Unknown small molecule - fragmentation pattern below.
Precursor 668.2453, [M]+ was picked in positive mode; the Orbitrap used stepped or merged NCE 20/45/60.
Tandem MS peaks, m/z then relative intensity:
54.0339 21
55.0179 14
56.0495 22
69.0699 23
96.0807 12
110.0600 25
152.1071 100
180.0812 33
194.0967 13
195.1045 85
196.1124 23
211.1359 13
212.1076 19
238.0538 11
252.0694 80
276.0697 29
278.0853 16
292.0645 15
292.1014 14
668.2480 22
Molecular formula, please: C34H42N3O7S2+. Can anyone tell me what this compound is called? Cy3-YNE. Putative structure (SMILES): C(#C)CNC(=O)CCCCC[N+]1=C(C=CC=C2N(CC)c3ccc(S(=O)(=O)O)cc3C2(C)C)C(C)(C)c2cc(S(=O)(=O)O)ccc21.
